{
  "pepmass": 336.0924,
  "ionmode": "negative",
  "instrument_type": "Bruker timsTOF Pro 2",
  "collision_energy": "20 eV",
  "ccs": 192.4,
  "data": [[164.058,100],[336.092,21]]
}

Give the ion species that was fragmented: [M-H]-. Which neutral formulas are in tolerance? C17H15N5OS (-0.2 ppm), C11H20ClF4N3S (-1.7 ppm), C13H18ClF2N3O3 (-2.4 ppm), C11H17ClF5N3O (+4.9 ppm), C9H14ClF2N9O (+5.6 ppm); 71 CHNOPSFCl formulas within 10 ppm. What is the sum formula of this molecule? C17H15N5OS. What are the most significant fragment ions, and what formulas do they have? 164.058 C6H6N5O-. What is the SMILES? Nc1nn2c(=O)cc(CSCc3cccc4ccccc34)nc2[nH]1.
